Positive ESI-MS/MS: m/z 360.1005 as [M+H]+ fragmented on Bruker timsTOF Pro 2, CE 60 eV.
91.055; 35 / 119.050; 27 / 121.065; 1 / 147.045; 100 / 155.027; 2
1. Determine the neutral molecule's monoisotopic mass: 359.0924
2. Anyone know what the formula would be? C19H18ClNO4
3. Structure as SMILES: COC(=O)CC(NC(=O)c1ccc2c(c1)CCO2)c1ccccc1Cl
